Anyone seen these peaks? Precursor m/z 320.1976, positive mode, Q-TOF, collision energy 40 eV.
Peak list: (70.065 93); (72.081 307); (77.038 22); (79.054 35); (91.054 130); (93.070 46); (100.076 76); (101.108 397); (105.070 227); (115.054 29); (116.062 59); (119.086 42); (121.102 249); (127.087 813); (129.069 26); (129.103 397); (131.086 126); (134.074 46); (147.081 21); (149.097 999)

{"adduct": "[M+H]+", "formula": "C17H25N3O3", "smiles": "Cc1cc(CCNC(=O)N2CC(=O)N(C)C(C)C2)cc(C)c1O"}
